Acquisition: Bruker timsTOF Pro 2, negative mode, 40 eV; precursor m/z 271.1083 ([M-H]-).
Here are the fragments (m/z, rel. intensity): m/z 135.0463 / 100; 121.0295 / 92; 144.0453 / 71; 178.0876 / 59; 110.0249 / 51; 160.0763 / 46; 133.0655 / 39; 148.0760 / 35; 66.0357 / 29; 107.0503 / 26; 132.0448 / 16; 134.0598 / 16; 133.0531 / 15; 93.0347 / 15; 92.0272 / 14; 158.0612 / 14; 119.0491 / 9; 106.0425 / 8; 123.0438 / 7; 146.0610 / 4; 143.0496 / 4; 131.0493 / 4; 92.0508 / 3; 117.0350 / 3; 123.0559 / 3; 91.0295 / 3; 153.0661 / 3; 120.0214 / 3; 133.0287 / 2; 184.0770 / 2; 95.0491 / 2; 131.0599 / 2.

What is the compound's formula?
C15H16N2O3
Structure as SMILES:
O=C(c1ccc[nH]1)N1CCOC(c2cccc(O)c2)C1
Which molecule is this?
3-[4-(1H-pyrrole-2-carbonyl)morpholin-2-yl]phenol
